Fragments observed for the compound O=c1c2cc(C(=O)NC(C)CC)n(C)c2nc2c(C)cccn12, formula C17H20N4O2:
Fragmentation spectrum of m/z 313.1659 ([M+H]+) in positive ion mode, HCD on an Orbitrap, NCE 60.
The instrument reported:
strong (>30%): 110.0602 143.0606 186.1029 [C11H12N3+] 199.0744 214.0979 [C12H12N3O+]
medium (5-30%): 57.0699 [C4H9+] 68.0495 [C4H6N+] 92.0497 145.0763 155.0606 159.0919 169.0764 171.0795 184.0872 [C11H10N3+] 212.0822 [C12H10N3O+] 213.0900 226.0615 [C12H8N3O2+] 240.0770 [C13H10N3O2+] 242.0800 [C12H10N4O2+] 257.1035 [C13H13N4O2+]
